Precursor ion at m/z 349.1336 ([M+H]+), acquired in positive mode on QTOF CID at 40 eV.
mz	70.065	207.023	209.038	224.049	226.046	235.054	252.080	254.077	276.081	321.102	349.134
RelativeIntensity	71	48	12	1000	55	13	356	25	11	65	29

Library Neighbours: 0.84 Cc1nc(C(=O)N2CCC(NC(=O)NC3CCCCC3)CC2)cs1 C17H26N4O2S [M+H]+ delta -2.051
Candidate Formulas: C9H26ClN6O2PS (-0.2 ppm), C16H20N4O3S (+2.0 ppm), C13H27ClF2N2S2 (-2.6 ppm), C11H27Cl2N4O2P (+4.2 ppm), C11H20F4N4O2S (+5.8 ppm); 88 CHNOPSFCl formulas within 10 ppm
Formula: C16H20N4O3S
Smiles: CCOC(=O)c1sc2nc(C)nc(NC3CCCNC3=O)c2c1C
Name: ethyl 2,5-dimethyl-4-[(2-oxopiperidin-3-yl)amino]thieno[2,3-d]pyrimidine-6-carboxylate
